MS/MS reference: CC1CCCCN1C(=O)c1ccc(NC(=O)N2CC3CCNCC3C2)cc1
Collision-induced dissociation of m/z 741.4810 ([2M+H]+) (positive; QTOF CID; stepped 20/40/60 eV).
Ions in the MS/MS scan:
741.486 3
371.245 100
272.139 29
245.129 19
219.149 24
153.103 11
127.125 3
